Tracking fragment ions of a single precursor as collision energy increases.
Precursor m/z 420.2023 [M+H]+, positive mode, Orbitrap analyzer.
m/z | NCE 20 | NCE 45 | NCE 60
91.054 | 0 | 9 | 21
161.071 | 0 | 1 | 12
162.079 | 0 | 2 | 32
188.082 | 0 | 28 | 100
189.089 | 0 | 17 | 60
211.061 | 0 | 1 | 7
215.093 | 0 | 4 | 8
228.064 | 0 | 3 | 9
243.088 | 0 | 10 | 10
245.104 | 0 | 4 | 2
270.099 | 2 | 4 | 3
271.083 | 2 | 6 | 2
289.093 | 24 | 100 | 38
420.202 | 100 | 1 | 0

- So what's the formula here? C23H25N5O3
- SMILES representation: COc1ccc(N2CCn3c2nnc(C(=O)NC(C)CCc2ccccc2)c3=O)cc1
